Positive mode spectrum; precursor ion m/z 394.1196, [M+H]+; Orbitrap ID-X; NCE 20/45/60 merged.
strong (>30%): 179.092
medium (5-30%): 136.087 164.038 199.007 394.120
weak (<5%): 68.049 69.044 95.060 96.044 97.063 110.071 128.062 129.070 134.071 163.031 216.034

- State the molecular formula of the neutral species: C18H21Cl2N5O
- Name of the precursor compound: 2-(3,4-dichlorophenyl)-N-{2-methyl-5H,6H,7H,8H-[1,2,4]triazolo[1,5-a]pyridin-6-yl}pyrrolidine-1-carboxamide
- Structure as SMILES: c1cc(C2CCCN2C(=O)NC2CCc3nc(C)nn3C2)cc(Cl)c1Cl
